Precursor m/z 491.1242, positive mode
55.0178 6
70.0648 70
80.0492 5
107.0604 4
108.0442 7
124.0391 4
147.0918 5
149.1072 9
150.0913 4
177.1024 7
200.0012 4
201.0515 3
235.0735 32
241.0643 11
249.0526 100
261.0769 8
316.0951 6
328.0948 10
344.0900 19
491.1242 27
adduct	[M+H]+
formula	C24H21F3N2O4S
fragments	328.0948 C19H13F3NO+, 249.0526 C14H8F3O+, 241.0643 C10H13N2O3S+, 235.0735 C14H10F3+, 70.0648 C4H8N+
smiles	O=S(=O)(c1ccc(=O)n(CC(=O)c2ccc(-c3cccc(C(F)(F)F)c3)cc2)c1)N1CCCC1
name	TBOPP
instrument	Orbitrap ID-X
collision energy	merged NCE 20/30/45/60
